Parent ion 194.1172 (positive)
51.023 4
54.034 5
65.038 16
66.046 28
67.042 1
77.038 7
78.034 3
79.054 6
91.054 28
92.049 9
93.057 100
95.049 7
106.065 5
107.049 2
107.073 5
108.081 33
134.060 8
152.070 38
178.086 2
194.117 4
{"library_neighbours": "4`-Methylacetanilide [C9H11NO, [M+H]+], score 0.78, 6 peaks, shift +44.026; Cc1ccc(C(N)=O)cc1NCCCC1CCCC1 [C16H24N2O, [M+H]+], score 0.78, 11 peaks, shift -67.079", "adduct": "[M+H]+", "candidate_formulas": "C11H15NO2 (-1.8 ppm), C6H16ClN5 (+2.6 ppm)", "formula": "C11H15NO2", "rdbe": "5", "groups": "carboxylic acid; aniline nitrogen; benzene ring", "smiles": "Cc1c(NC(C)C)cccc1C(=O)O", "instrument": "Orbitrap ID-X, MSn scans merged into one pseudo-MS2", "collision_energy": "merged NCE 20/30/40/60"}
